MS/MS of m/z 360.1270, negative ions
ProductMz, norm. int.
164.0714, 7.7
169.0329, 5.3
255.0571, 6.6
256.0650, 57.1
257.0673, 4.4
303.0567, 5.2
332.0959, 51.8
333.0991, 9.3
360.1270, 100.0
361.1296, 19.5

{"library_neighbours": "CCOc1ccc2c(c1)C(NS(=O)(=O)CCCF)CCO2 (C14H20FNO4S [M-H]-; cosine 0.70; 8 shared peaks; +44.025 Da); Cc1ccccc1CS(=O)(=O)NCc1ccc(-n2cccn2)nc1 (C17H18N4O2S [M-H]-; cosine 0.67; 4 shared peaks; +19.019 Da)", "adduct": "[M-H]-", "formula": "C19H23NO4S", "rdbe": "9", "smiles": "CCOc1ccc2c(c1)C(NS(=O)(=O)Cc1ccccc1C)CCO2", "instrument": "Bruker timsTOF Pro 2", "collision_energy": "20 eV", "ccs": "184.5"}
